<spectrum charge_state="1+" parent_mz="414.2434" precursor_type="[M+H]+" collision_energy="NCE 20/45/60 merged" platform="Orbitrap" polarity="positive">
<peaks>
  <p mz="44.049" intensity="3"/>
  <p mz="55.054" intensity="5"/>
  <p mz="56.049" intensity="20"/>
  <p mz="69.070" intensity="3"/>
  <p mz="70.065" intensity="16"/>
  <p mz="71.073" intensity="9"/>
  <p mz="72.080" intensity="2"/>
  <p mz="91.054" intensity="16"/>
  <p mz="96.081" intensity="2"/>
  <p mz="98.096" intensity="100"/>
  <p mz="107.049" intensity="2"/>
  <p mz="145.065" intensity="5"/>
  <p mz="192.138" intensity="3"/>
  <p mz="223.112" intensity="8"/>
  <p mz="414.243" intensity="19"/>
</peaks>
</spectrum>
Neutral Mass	413.2355
Precursor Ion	C28H32NO2+
Fragments	98.096 C6H12N+; 91.054 C7H7+; 71.073 C4H9N+; 70.065 C4H8N+; 56.049 C3H6N+
Formula	C28H31NO2
Rdbe	14
Class	Phenylnaphthalenes
Smiles	Oc1ccc2c(c1)CCC(c1ccccc1)C2c1ccc(OCCN2CCCC2)cc1
Name	Lasofoxifene
